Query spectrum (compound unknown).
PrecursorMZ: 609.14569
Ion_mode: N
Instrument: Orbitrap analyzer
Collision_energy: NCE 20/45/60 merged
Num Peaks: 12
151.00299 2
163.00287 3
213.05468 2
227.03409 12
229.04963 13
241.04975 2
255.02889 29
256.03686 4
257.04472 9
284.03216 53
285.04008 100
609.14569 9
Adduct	[M-H]-
Formula	C27H30O16
Np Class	Shikimates and Phenylpropanoids > Flavonoids > Flavonols
Smiles	O=c1c(OC2OC(COC3OC(CO)C(O)C(O)C3O)C(O)C(O)C2O)c(-c2ccc(O)cc2)oc2cc(O)cc(O)c12
Name	Kaempferol 3-O-gentiobioside
